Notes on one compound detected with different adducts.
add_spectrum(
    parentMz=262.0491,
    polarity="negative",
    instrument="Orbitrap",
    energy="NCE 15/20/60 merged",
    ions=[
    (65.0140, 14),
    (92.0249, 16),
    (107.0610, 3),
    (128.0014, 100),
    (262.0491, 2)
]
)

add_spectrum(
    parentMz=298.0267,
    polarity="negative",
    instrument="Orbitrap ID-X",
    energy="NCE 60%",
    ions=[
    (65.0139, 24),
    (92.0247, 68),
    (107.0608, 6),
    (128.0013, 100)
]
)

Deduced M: 263.0564 from 262.0491 as [M-H]-; 263.0573 from 298.0267 as [M+Cl]-.
State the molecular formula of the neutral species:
C11H10ClN5O
Determine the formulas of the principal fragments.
from the [M+Cl]- precursor, 107.0608 C6H7N2-; 92.0247 C4H2N3-
Top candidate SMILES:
Cc1ccc(NC(=O)Nc2cncc(Cl)n2)cn1
